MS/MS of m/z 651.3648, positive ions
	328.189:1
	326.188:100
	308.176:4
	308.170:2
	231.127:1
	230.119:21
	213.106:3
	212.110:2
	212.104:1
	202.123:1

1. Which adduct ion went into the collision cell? [2M+H]+
2. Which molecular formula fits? C19H23N3O2
3. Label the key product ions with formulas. 326.188 C19H24N3O2+; 308.176 C19H22N3O+; 230.119 C14H16NO2+
4. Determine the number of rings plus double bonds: 10
5. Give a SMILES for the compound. Cc1cc(C)n(Cc2ccc(C(=O)N3CC(O)C4(CC4)C3)cc2)n1
6. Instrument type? Bruker timsTOF Pro 2
7. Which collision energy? 40 eV
8. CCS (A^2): 259.5
